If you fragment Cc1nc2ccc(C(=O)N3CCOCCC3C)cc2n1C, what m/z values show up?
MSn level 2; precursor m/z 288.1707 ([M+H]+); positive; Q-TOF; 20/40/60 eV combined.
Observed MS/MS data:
288.172;1.000 "C16H22N3O2+", 232.109;0.025 "C12H14N3O2+", 216.114;0.049 "C12H14N3O+", 202.098;0.021 "C11H12N3O+", 175.087;0.034 "C10H11N2O+", 174.113;0.021, 173.086;0.070, 160.100;0.143, 146.084;0.426 "C9H10N2+", 145.077;0.110 "C9H9N2+", 131.061;0.056 "C8H7N2+", 104.050;0.022 "C7H6N+".
Ion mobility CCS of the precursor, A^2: 174.8
